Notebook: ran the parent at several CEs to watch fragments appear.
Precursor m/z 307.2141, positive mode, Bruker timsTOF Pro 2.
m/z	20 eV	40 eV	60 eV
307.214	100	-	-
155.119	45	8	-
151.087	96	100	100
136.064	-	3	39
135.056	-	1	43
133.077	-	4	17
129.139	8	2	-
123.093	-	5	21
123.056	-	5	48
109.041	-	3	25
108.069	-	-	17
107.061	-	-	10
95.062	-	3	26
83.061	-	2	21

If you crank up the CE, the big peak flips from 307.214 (C16H27N4O2+) to 151.087 (C8H11N2O+).
Precursor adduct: [M+H]+
Elemental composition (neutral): C16H26N4O2
Structure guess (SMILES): Cc1n[nH]c(C(C)C)c1C(=O)N1CCN(CC(C)C)C(=O)C1
